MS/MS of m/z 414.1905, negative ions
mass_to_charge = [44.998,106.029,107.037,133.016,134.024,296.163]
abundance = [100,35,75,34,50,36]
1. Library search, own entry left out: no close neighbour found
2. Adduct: [M+HCOO]-
3. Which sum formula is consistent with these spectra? C22H27NO4
4. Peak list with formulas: 296.163 C19H22NO2-, 134.024 C7H4NO2-, 133.016 C7H3NO2-, 107.037 C6H5NO-, 106.029 C6H4NO-, 44.998 CHO2-
5. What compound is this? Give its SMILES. CCOC(=O)c1cc(NC(=O)C(C)c2ccc(CC(C)C)cc2)ccc1O
6. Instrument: Orbitrap ID-X
7. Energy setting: NCE 60%
